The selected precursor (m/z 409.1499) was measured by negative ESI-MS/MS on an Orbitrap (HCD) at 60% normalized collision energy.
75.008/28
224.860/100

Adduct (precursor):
[M-H]-
Provide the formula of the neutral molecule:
C20H26O9
What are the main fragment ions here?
75.008 C2H3O3-
In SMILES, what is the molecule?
CC1=CC(=O)C(O)C2(C)C1CC1OC(=O)C(O)C3(O)C4(C)OCC13C2C(O)C4O
Known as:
Bruceine D
